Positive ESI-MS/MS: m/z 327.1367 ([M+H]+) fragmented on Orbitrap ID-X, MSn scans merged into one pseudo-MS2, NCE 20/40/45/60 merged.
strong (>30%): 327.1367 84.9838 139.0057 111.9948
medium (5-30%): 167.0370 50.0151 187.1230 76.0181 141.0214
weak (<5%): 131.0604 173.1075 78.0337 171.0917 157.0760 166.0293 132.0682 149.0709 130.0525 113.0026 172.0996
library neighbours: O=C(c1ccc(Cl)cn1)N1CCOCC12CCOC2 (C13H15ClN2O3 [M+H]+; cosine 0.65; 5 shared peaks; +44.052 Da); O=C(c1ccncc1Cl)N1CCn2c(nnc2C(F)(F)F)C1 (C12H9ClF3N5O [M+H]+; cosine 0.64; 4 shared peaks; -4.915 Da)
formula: C18H19ClN4
fragments: 167.0370 C8H8ClN2+, 139.0057 C6H4ClN2+, 111.9948 C5H3ClN+
smiles: CC(C)c1nc2ccccc2n1C1CN(c2ccncc2Cl)C1
